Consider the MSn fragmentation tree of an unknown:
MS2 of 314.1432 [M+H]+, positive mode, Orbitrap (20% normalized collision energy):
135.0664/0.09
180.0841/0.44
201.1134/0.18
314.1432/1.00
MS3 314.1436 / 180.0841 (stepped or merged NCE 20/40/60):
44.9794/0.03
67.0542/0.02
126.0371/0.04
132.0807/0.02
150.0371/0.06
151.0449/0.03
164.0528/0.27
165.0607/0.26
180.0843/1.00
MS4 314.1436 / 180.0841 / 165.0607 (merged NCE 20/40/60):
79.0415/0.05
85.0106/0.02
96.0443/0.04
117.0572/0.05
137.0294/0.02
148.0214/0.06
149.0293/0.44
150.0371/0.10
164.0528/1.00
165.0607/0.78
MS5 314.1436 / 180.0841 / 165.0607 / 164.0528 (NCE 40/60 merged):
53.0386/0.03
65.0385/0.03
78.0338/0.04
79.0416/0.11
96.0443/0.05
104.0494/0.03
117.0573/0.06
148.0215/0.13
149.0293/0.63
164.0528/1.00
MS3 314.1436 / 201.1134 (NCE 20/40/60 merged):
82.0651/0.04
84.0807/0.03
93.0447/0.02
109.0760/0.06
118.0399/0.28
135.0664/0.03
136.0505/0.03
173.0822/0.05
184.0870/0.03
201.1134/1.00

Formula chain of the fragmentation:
C16H20N5S+, minus C6H6N4 gives C10H14NS+, minus CH3 gives C9H11NS+, minus H gives C9H10NS+
C16H20N5S+, minus C5H7NS gives C11H13N4+
What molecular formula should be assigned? C16H19N5S. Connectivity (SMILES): CCc1csc(C2CCCN(c3ncnc4[nH]ccc34)C2)n1.
